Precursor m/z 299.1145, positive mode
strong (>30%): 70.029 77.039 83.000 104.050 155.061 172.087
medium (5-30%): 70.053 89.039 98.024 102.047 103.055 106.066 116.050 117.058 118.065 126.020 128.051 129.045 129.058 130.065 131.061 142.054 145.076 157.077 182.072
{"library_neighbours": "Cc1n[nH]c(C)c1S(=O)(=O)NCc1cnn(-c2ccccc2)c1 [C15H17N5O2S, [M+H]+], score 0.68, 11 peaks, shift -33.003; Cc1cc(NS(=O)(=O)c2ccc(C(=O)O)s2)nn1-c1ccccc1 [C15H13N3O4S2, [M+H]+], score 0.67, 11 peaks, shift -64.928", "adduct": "[M+H]+", "candidate_formulas": "C14H22Cl2F2 (+1.9 ppm), C15H14N4O3 (+2.1 ppm), C15H22O2S2 (+3.7 ppm), C7H19ClN8OS (-6.3 ppm); 36 CHNOPSFCl formulas within 10 ppm", "formula": "C15H14N4O3", "fragments": "172.087 C10H10N3+; 155.061 C10H7N2+; 83.000 C3HNO2+; 77.039 C6H5+; 70.029 C3H4NO+", "smiles": "COc1cc(C(=O)Nc2cn(-c3ccccc3)nc2C)on1", "name": "3-methoxy-N-(3-methyl-1-phenyl-1H-pyrazol-4-yl)-1,2-oxazole-5-carboxamide", "instrument": "Bruker timsTOF Pro 2", "collision_energy": "60 eV", "ccs": "175.2"}
